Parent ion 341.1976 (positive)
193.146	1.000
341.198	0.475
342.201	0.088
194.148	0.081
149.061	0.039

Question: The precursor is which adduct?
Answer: [M+H]+
Question: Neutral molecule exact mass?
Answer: 340.1899
Question: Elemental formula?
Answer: C19H24N4O2
Question: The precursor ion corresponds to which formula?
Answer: C19H25N4O2+
Question: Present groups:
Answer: amide; phenol; benzene ring; piperidine
Question: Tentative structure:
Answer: CCc1ccc(O)c(C(=O)N2CCC(c3nncn3C3CC3)CC2)c1
Question: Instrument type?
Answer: Bruker timsTOF Pro 2
Question: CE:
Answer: 20 eV
Question: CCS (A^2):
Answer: 183.4
